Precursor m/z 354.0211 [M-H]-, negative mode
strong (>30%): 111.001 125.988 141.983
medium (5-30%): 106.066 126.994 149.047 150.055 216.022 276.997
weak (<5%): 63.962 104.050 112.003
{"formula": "C15H14ClNO5S", "smiles": "COc1ccc(Cl)cc1S(=O)(=O)Nc1ccc(CC(=O)O)cc1", "instrument": "Bruker timsTOF Pro 2", "collision_energy": "60 eV", "ccs": "176.9"}
